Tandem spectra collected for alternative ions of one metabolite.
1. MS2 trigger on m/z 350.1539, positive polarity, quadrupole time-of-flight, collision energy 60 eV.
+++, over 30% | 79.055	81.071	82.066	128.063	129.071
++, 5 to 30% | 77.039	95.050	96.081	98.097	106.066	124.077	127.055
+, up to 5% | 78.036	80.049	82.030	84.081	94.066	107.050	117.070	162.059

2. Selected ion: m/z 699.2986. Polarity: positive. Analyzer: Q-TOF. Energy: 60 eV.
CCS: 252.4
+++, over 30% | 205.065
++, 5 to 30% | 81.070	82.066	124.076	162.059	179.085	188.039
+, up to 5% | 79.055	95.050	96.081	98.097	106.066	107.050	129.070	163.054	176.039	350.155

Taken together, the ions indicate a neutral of 349.1466 from 350.1539 as [M+H]+; 349.1457 from 699.2986 as [2M+H]+.
{"formula": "C17H23N3O3S", "fragments": "from the [2M+H]+ precursor, 188.039 C7H10NO3S+, 162.059 C6H12NO2S+, 124.076 C7H10NO+, 82.066 C5H8N+, 81.070 C6H9+", "smiles": "NS(=O)(=O)CC1CCN(C(=O)NC2C3Cc4ccccc4C32)CC1", "name": "N-{1H,1aH,6H,6aH-cyclopropa[a]inden-1-yl}-4-(sulfamoylmethyl)piperidine-1-carboxamide"}
